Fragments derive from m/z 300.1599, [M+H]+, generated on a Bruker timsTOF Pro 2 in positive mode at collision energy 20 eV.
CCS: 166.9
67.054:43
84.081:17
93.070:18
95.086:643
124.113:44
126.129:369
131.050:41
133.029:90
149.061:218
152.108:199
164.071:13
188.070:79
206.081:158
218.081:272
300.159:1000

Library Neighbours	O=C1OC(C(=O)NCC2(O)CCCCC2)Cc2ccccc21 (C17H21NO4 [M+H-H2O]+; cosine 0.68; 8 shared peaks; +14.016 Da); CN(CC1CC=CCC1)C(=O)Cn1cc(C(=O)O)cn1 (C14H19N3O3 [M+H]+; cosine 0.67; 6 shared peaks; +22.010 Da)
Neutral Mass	299.1521
Formula	C18H21NO3
Fragments	218.081 C12H12NO3+, 152.108 C9H14NO+, 149.061 C9H9O2+, 126.129 C8H16N+, 95.086 C7H11+
Rdbe	9
Groups	lactone; amide; benzene ring
Name	N-(dicyclopropylmethyl)-N-methyl-2-(3-oxo-1,3-dihydro-2-benzofuran-1-yl)acetamide
Smiles	CN(C(=O)CC1OC(=O)c2ccccc21)C(C1CC1)C1CC1
